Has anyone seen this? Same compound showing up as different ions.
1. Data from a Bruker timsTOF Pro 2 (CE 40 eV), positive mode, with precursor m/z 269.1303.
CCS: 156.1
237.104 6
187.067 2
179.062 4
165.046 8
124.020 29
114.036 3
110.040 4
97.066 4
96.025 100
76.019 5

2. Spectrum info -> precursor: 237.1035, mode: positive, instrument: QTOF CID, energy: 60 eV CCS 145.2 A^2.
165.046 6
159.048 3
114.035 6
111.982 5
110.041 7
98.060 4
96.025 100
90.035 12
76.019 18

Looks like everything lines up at 268.1230 from 269.1303 as [M+H]+, 268.1224 from 237.1035 as [M+H-CH3OH]+ neutral.
Which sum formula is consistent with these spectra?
C13H17FN2O3
Q: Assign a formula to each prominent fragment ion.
from the [M+H-CH3OH]+ precursor, 165.046 C8H6FN2O+, 98.060 C5H8NO+, 96.025 C5H3FN+
SMILES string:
COCC1CC(OC)CN1C(=O)c1ccc(F)cn1
